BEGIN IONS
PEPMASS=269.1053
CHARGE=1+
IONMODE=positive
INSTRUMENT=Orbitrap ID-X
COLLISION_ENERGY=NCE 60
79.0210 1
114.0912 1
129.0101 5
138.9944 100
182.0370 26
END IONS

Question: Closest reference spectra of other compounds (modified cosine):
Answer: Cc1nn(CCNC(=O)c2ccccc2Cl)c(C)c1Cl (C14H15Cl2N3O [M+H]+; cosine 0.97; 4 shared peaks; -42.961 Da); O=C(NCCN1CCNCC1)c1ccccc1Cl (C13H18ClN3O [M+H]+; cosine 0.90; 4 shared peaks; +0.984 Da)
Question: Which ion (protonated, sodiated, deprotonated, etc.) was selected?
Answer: [M+H]+
Question: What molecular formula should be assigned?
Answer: C13H17ClN2O2
Question: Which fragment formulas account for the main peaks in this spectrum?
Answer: 182.0370 C9H9ClNO+, 138.9944 C7H4ClO+
Question: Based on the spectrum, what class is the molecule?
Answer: Benzenoids > Benzene and substituted derivatives > Benzoic acids and derivatives
Question: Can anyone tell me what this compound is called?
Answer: moclobemide
Question: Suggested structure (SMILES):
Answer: O=C(NCCN1CCOCC1)c1ccc(Cl)cc1
